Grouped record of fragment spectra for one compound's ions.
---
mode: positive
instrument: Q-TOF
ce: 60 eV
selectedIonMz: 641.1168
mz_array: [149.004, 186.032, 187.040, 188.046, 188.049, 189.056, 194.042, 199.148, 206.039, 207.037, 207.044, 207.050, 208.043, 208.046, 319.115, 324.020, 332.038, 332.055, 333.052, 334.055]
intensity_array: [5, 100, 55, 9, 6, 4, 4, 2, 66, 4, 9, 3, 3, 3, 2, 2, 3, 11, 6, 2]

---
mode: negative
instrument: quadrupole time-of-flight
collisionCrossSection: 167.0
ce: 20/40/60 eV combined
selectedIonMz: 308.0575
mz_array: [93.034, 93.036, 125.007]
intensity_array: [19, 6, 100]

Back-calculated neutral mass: 309.0638 from 641.1168 as [2M+Na]+, 309.0648 from 308.0575 as [M-H]-.
What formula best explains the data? C15H13F2NO2S. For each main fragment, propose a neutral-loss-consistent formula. from the [M-H]- precursor, 125.007 C6H5OS-. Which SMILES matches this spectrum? S(=O)(CCNC(=O)c1cccc(F)c1F)c1ccccc1.
